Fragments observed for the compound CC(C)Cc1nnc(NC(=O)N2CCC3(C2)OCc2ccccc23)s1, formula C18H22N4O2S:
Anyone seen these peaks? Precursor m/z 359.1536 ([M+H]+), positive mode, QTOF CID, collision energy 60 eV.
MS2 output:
91.0547 100 C7H7+
103.0548 57 C8H7+
115.0550 29 C9H7+
116.0606 24 C9H8+
117.0578 10 C8H7N+
117.0704 35 C9H9+
118.0654 28 C8H8N+
119.0498 26 C8H7O+
128.0581 16 C5H8N2O2+
129.0705 40 C10H9+
130.0668 26
131.0863 55 C10H11+
132.0855 10
140.9999 10
142.0077 44 C4H4N3OS+
143.0733 12 C10H9N+
146.0607 59 C9H8NO+
158.0971 10 C11H12N+
174.0557 19 C10H8NO2+
184.0545 66 C7H10N3OS+
CCS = 193.1
